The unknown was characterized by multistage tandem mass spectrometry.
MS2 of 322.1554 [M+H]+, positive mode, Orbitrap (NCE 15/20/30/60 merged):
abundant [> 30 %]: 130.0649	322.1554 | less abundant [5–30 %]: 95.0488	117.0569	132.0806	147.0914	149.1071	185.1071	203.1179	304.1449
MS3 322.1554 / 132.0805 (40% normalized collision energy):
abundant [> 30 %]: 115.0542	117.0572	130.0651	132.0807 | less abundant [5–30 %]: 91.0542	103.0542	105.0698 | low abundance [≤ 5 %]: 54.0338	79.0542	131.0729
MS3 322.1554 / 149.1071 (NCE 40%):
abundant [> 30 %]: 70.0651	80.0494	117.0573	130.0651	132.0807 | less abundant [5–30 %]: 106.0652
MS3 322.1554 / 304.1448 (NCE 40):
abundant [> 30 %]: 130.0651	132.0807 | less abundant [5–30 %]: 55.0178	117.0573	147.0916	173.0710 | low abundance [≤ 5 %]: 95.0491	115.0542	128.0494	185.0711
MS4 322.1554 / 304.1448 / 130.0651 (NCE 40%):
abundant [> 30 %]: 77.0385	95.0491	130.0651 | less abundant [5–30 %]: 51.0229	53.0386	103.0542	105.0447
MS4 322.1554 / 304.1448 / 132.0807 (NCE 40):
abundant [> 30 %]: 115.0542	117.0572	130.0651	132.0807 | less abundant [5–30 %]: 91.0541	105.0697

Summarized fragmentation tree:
C19H20N3O2+, minus C10H10N2O2 gives C9H10N+
C19H20N3O2+, minus C10H7NO2 gives C9H13N2+
C19H20N3O2+, minus H2O gives C19H18N3O+, minus C10H10N2O gives C9H8N+
C19H20N3O2+, minus H2O gives C19H18N3O+, minus C10H8N2O gives C9H10N+
Neutral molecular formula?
C19H19N3O2
SMILES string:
O=C(C1CC(c2ccccc2)=NO1)N1CCCC1c1cccnc1
